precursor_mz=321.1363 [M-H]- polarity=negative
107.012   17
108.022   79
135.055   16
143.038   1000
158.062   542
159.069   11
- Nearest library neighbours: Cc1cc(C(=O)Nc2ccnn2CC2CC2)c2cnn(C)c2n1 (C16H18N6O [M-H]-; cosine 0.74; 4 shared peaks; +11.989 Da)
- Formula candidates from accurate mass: C18H18N4O2 (+1.9 ppm), C10H23ClN8S (-5.9 ppm), C15H22N4O2S (-8.6 ppm), C16H17F3N4 (+9.5 ppm); 38 CHNOPSFCl formulas within 10 ppm
- What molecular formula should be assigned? C18H18N4O2
- Proposed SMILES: COc1cc(C(=O)Nc2cnn(CC3CC3)c2)c2ccccc2n1
- Instrument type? Bruker timsTOF Pro 2
- CE: 40 eV
- CCS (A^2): 186.6
